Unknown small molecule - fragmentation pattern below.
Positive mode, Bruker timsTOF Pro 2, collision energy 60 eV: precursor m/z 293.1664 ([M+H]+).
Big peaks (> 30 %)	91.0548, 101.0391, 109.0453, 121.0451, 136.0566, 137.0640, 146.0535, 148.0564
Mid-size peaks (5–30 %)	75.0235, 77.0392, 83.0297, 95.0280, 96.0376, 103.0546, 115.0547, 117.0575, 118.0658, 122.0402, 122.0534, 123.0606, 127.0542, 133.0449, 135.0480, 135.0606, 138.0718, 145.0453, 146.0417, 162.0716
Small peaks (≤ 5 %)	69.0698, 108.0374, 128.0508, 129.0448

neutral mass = 292.1587
diagnostic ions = 109.0453 = fluorobenzyl
formula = C16H21FN2O2
groups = urea, benzene ring, morpholine, aryl fluoride
smiles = O=C(NC1CCCC1)N1CCOC(c2ccc(F)cc2)C1
